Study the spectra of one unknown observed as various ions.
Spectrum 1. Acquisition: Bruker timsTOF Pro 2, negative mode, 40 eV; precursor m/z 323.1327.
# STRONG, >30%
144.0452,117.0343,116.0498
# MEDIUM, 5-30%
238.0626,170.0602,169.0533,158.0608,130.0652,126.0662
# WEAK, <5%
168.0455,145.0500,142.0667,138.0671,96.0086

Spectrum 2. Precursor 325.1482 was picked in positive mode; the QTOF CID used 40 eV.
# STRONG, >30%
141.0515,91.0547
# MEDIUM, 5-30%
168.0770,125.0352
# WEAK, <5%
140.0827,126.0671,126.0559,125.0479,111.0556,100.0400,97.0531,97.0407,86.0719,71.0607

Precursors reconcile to 324.1400 from 323.1327 as [M-H]-, 324.1409 from 325.1482 as [M+H]+.
Formula: C15H18F2N4O2
Fragments: from the [M-H]- precursor, 170.0602 C11H8NO-; 144.0452 C9H6NO-; 126.0662 C5H8N3O-; 117.0343 C8H5O-; 116.0498 C8H6N-
Smiles: CN(C)c1noc(CCC(=O)NC(c2ccccc2)C(F)F)n1
Name: N-(2,2-difluoro-1-phenylethyl)-3-[3-(dimethylamino)-1,2,4-oxadiazol-5-yl]propanamide
